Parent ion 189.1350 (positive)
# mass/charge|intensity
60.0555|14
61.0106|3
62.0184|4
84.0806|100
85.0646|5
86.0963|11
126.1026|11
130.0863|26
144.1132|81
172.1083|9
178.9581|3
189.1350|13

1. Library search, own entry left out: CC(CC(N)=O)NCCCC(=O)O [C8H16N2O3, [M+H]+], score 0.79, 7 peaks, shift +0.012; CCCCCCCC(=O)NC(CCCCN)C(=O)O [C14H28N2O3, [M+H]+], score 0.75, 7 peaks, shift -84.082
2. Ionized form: [M+H]+
3. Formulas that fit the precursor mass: C7H16N4O2 (+2.1 ppm)
4. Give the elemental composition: C7H16N4O2
5. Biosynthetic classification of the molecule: Amino acids and Peptides; Small peptides; Aminoacids
6. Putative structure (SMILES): NC(N)=NCCCCC(N)C(=O)O
7. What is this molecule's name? L-Homoarginine
8. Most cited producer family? Fabaceae
9. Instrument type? Orbitrap ID-X
10. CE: NCE 30
